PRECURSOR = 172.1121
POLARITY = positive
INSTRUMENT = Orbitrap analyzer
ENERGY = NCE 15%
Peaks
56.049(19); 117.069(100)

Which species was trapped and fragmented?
[M+H]+
Which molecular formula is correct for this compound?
C12H13N
Superclass/class:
Benzenoids / Indanes
Which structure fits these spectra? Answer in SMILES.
C#CCNC1CCc2ccccc21
Name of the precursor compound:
rasagiline
